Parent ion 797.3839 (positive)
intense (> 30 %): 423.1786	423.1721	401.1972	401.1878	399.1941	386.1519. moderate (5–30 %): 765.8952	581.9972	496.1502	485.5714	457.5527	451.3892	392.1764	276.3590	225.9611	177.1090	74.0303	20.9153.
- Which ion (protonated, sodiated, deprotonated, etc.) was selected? [2M+H]+
- what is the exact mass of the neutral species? 398.1873
- Molecular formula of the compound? C22H27ClN4O
- Which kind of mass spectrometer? Bruker timsTOF Pro 2
- Energy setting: 20 eV
- CCS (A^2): 275.7
